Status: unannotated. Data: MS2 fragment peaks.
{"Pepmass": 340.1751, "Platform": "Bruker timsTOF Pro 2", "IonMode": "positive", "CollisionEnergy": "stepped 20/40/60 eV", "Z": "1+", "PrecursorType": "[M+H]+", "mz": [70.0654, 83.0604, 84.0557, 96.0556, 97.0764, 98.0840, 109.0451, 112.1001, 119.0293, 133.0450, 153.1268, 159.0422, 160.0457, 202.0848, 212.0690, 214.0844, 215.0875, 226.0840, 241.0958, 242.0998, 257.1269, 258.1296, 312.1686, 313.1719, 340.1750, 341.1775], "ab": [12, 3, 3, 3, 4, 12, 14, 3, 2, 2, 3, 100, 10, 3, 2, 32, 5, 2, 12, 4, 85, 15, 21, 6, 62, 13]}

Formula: C16H20F3N5
Smiles: Cn1nncc1CN1CCN(Cc2ccc(C(F)(F)F)cc2)CC1
